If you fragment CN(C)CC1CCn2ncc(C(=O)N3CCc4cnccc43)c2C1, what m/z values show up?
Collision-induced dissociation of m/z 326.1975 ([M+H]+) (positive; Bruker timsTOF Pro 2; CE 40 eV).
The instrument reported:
strong (>30%): 206.1289 [C11H16N3O+] 188.1189 [C11H14N3+] 161.0716 [C9H9N2O+]
medium (5-30%): 163.0877 [C9H11N2O+] 135.0918 [C8H11N2+] 121.0769 [C7H9N2+]
weak (<5%): 326.1993 [C18H24N5O+] 178.1337 [C10H16N3+] 133.0765 [C8H9N2+] 133.0632 106.0642 [C7H8N+]
CCS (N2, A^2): 178.0
